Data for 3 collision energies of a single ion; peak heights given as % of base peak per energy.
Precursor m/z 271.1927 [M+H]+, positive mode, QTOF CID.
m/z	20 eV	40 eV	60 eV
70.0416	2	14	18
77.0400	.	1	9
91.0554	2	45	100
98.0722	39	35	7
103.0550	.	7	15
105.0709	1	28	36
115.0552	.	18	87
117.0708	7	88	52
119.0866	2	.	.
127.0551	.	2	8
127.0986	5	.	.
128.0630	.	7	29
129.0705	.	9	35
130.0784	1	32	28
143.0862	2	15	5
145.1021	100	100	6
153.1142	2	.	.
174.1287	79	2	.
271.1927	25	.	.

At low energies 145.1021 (C11H13+) dominates the spectrum; 91.0554 (C7H7+) does so at high energies.
1. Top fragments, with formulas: 174.1287 C12H16N+; 145.1021 C11H13+; 143.0862 C11H11+; 130.0784 C10H10+; 129.0705 C10H9+; 128.0630 C10H8+; 117.0708 C9H9+; 115.0552 C9H7+
2. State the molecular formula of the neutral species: C16H22N4
3. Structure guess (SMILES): CCn1ncnc1CNC1CC(C)(c2ccccc2)C1
4. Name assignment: N-[(1-ethyl-1H-1,2,4-triazol-5-yl)methyl]-3-methyl-3-phenylcyclobutan-1-amine
